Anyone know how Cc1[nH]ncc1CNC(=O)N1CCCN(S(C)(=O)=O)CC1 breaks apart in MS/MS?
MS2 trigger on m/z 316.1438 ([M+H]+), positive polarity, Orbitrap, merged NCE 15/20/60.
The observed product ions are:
Strong:
83.0602 [C4H7N2+], 95.0602 [C5H7N2+], 179.0850 [C6H15N2O2S+], 234.0909 [C8H16N3O3S+]
Medium:
70.0648 [C4H8N+], 101.1071 [C5H13N2+], 126.0785, 316.1440 [C12H22N5O3S+]
